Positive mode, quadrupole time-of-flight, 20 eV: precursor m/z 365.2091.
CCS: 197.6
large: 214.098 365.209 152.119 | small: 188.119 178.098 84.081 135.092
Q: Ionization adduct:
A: [M+H]+
Q: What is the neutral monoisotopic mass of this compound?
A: 364.2012
Q: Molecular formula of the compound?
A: C20H24N6O
Q: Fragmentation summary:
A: 214.098 C12H12N3O+; 188.119 C11H14N3+; 152.119 C8H14N3+
Q: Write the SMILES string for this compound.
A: Cc1ccc(-n2cc(NC(=O)N3CCCCC3c3cn[nH]c3)cn2)c(C)c1
